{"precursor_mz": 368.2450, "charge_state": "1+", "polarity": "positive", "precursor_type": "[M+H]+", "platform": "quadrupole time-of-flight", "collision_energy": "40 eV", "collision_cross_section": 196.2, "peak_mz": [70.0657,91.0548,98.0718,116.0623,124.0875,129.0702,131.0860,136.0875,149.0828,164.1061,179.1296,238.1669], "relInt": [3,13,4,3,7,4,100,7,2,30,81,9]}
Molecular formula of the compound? C21H29N5O
Enter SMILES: Cc1cc(N2CCN(CC(=O)N(C)C3CCCc4ccccc43)CC2)n[nH]1
